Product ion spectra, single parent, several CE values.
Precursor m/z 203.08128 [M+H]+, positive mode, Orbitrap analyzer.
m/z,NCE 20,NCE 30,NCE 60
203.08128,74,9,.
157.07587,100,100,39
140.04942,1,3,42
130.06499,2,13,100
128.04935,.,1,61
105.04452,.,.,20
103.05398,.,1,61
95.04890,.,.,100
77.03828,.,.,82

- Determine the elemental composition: C11H10N2O2
- Suggested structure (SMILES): O=C(O)Cn1ccc(-c2ccccc2)n1
- Library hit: (3-phenyl-1H-pyrazol-1-yl)acetic acid
